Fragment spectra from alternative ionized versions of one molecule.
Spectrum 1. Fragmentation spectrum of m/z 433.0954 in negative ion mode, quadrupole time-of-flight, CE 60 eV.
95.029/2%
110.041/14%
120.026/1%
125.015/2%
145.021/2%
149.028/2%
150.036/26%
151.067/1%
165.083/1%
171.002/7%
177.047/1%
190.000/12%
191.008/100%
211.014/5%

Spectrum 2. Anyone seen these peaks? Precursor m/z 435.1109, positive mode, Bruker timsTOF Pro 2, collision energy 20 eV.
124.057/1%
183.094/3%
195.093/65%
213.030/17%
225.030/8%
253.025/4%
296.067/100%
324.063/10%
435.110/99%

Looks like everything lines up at 434.1027 from 433.0954 as [M-H]-, 434.1036 from 435.1109 as [M+H]+ neutral.
{"formula": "C20H17F3N4O2S", "fragments": "from the [M+H]+ precursor, 296.067 C13H12F2N3OS+, 195.093 C10H12FN2O+", "smiles": "CN(CC(=O)Nc1cccc(F)c1)CC(=O)Nc1nc(-c2cc(F)ccc2F)cs1"}
